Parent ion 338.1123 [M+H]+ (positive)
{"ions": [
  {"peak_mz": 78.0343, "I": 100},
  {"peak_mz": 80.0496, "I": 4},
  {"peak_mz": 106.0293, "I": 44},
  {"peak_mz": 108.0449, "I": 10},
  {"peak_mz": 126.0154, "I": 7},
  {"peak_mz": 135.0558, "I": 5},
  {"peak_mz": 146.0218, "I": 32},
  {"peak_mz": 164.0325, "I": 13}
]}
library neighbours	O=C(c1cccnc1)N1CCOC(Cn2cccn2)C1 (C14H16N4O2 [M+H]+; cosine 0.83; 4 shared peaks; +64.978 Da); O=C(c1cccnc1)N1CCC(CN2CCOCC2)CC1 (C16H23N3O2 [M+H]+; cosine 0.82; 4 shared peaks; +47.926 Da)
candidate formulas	C13H24ClN3OS2 (+0.3 ppm), C16H14F3N3O2 (+3.6 ppm), C8H18F3N5O4S (+5.5 ppm), C9H22Cl2FN5O3 (-9.9 ppm); 71 CHNOPSFCl formulas within 10 ppm
formula	C16H14F3N3O2
smiles	n1cc(C(F)(F)F)ccc1OC1CCN(C(=O)c2cccnc2)C1
instrument	Bruker timsTOF Pro 2
collision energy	60 eV
